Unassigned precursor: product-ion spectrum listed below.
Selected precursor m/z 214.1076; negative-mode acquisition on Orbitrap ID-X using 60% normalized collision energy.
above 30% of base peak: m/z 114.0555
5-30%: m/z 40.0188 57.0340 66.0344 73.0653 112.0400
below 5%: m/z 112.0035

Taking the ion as [M-H]-, the neutral mass is 214.1076 + 1.0073 = 215.1149 Da.
We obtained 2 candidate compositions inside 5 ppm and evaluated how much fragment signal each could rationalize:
C11H18FNS +2.2 ppm, 18%
C10H17NO4 -4.1 ppm, 100%
The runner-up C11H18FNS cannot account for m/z 114.0555, which C10H17NO4 explains as C5H8NO2-.
Assigned: C10H17NO4; ppm error -4.1; rings + double bonds 3.
Peak-by-peak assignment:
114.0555 C5H8NO2-, loss of a Boc group, as isobutene + CO2 (C5H8O2)
112.0400 C5H6NO2-, loss of C5H10O2
112.0035 C4H2NO3-, loss of C6H14O
73.0653 C4H9O-, loss of C6H7NO3
66.0344 C4H4N-, loss of C6H12O4
57.0340 C3H5O-, loss of C7H11NO3
40.0188 C2H2N-, loss of C8H14O4
Which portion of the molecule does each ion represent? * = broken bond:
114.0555 *N1CCCC1C(=O)O
112.0400 *N1CCCC1C(=O)O
73.0653 *OC(C)(C)C
66.0344 *C1CCCN1*
Which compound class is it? Amino acids, peptides, and analogues
The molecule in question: N-Boc-D-proline (C10H17NO4), SMILES CC(C)(C)OC(=O)N1CCCC1C(=O)O.
